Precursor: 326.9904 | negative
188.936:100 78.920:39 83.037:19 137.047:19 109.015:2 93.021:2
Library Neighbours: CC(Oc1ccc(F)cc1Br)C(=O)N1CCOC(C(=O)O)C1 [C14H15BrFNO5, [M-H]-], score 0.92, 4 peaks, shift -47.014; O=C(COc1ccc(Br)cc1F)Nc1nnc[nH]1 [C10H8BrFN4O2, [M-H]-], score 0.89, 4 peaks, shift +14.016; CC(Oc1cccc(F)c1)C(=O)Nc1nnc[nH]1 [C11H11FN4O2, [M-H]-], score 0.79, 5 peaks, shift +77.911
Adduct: [M-H]-
Formula: C11H10BrFN4O2
Precursor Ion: C11H9BrFN4O2-
Fragments: 188.936 C6H3BrFO-; 137.047 C5H5N4O-; 83.037 C2H3N4-; 78.920 Br-
Diagnostic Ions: 78.920 = bromide
Smiles: C(=O)(Nc1nnc[nH]1)C(C)Oc1ccc(F)cc1Br
Instrument: Bruker timsTOF Pro 2
Collision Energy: 40 eV
Ccs: 162.5
